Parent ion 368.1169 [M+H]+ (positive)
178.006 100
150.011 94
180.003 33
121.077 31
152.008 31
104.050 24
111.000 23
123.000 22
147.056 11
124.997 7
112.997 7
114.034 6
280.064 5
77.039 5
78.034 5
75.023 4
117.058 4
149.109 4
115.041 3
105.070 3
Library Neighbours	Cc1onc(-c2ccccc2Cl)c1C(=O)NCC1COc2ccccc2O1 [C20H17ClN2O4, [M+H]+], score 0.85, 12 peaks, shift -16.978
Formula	C20H18ClN3O2
Precursor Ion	C20H19ClN3O2+
Diagnostic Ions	77.039 = phenyl
Smiles	Cc1onc(-c2ccccc2Cl)c1C(=O)Nc1ccc(C2CCC2)cn1
Instrument	Bruker timsTOF Pro 2
Collision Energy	60 eV
Ccs	187.5
